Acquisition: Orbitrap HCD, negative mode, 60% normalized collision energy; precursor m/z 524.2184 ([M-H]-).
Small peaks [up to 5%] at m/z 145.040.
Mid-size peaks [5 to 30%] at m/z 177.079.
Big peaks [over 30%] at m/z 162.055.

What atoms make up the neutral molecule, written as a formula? C31H31N3O5
For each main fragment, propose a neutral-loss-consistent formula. 177.079 C10H11NO2-, 162.055 C9H8NO2-
Which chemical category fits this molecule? Benzodiazines
Structure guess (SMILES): COc1ccc(C2Nc3ccccc3C(=O)N2Cc2ccco2)cc1COc1c(C)cc(NC(C)=O)cc1C
